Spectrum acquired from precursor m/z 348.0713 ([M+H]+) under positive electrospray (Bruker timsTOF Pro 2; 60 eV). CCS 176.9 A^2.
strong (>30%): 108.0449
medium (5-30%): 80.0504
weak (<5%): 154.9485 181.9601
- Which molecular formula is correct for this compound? C16H18BrN3O
- Identify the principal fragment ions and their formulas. 108.0449 C6H6NO+, 80.0504 C5H6N+
- The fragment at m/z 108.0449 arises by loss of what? C10H13BrN2
- Substructure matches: amide, aniline nitrogen, benzene ring, pyrrolidine, aryl bromide
- Elucidated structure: Cc1[nH]ccc1C(=O)NC1CCN(c2ccc(Br)cc2)C1
- Putative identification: N-[1-(4-bromophenyl)pyrrolidin-3-yl]-2-methyl-1H-pyrrole-3-carboxamide
